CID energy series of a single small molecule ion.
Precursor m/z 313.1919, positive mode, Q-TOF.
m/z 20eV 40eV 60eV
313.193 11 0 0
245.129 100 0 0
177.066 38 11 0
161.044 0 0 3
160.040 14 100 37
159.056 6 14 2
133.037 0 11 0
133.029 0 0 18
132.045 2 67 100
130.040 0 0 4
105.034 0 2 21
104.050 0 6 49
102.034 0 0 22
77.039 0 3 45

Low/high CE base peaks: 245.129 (C14H17N2O2+) / 132.045 (C8H6NO+).
{"adduct": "[M+H]+", "fragments": "245.129 C14H17N2O2+, 177.066 C9H9N2O2+, 160.040 C9H6NO2+, 159.056 C9H7N2O+, 132.045 C8H6NO+, 105.034 C7H5O+, 104.050 C7H6N+, 102.034 C7H4N+", "formula": "C19H24N2O2", "smiles": "C1CCC(N(C(=O)Cc2noc3ccccc23)C2CCCC2)C1"}
